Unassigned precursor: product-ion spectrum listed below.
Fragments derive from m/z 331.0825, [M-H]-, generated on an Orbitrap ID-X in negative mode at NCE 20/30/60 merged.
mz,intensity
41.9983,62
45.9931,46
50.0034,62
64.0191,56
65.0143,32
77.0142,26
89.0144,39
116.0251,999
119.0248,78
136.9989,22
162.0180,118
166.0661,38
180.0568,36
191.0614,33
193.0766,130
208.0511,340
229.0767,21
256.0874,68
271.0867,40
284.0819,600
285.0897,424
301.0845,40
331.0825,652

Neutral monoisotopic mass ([M-H]-): 331.0825 + 1.0073 = 332.0898 Da
Mass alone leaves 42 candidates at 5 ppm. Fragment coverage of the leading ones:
C12H13N8O2P -0.4 ppm, 97%
C10H16N6O5S -1.5 ppm, 100%
C18H12N4O3 -3.5 ppm, 100%
C9H14FN8O3P -3.8 ppm, 100%
Coverage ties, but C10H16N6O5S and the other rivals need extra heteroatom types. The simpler C18H12N4O3 is right (-3.5 ppm; RDBE 15).
Key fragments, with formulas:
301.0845 C18H11N3O2-, loss of nitric oxide (NO)
285.0897 C18H11N3O-, loss of a nitro radical (NO2)
284.0819 C18H10N3O-, loss of HNO2
256.0874 C17H10N3-, loss of CHNO3
208.0511 C12H6N3O-, loss of C6H5NO2
162.0180 C6H2N4O2-, loss of C12H9O
119.0248 C6H3N2O-, loss of C12H8N2O2
116.0251 C6H2N3-, loss of C12H9NO3
45.9931 NO2-, loss of C18H11N3O
Annotated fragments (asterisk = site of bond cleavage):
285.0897 *c1ccc(Nc2ccccc2-c2ccccc2)c2nonc12
284.0819 *c1ccc(Nc2ccccc2-c2ccccc2)c2nonc12
208.0511 *c1ccccc1Nc1ccc(*)c2nonc12
162.0180 *Nc1ccc([N+](*)=O)c2nonc12
Annotated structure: 10074-G5 (C18H12N4O3), O=[N+]([O-])c1ccc(Nc2ccccc2-c2ccccc2)c2nonc12
